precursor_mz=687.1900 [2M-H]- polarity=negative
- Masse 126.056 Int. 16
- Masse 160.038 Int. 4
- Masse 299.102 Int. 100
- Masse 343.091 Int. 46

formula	C15H15F3N2O4
groups	carboxylic acid; amide; lactam; benzene ring; trifluoromethyl
smiles	C1(NC(=O)C(C)C(=O)O)CCN(c2ccccc2C(F)(F)F)C1=O
instrument	Bruker timsTOF Pro 2
collision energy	stepped 20/40/60 eV
ccs	237.4
